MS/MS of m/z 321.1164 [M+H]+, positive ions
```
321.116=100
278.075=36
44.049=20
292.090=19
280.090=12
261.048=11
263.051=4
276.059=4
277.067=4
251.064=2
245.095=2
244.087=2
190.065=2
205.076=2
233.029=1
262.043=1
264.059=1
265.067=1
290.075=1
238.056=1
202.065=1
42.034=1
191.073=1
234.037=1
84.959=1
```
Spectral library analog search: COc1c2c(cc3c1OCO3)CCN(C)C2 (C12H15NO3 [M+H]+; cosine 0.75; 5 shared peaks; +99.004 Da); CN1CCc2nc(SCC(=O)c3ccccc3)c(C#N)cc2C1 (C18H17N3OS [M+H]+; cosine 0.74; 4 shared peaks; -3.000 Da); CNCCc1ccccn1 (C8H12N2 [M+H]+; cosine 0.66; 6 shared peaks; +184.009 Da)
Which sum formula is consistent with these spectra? C18H16N4S
Structural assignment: CN1CCc2nc3sc(C#N)c(N)c3c(-c3ccccc3)c2C1
Which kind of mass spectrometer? Orbitrap ID-X, MSn scans merged into one pseudo-MS2
Collision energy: merged NCE 20/40/45/60
